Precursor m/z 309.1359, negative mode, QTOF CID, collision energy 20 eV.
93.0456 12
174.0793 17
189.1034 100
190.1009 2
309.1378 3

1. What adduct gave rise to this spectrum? [M-H]-
2. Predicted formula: C17H18N4O2
3. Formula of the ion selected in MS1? C17H17N4O2-
4. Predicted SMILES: COc1ccc2[nH]cc(CCNC(=O)Nc3cccnc3)c2c1
5. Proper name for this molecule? 3-[2-(5-methoxy-1H-indol-3-yl)ethyl]-1-(pyridin-3-yl)urea
